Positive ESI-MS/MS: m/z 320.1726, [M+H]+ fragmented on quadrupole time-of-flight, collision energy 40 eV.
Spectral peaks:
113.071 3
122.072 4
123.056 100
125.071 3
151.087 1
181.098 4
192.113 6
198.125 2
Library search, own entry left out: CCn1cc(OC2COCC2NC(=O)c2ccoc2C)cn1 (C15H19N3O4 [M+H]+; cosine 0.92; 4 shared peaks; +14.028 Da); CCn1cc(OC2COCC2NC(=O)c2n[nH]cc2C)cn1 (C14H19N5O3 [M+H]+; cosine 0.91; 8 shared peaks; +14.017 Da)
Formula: C15H21N5O3
SMILES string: CCn1cc(OC2COCC2NC(=O)c2n[nH]c(C)c2C)cn1
